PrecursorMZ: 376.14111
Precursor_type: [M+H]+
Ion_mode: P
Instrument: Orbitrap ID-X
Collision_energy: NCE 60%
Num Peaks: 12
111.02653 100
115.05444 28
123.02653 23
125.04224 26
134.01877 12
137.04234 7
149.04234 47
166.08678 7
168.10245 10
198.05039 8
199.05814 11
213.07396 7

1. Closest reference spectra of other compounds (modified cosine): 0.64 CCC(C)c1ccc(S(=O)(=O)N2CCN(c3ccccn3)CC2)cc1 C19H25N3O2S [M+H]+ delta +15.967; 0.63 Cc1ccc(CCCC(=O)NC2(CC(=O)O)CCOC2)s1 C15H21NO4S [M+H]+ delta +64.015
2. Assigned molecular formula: C20H25NO2S2
3. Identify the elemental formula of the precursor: C20H26NO2S2+
4. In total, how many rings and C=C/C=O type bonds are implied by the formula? 9
5. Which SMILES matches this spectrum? Cc1ccsc1C(=CCCN1CCCC(C(=O)O)C1)c1sccc1C
6. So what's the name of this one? tiagabine
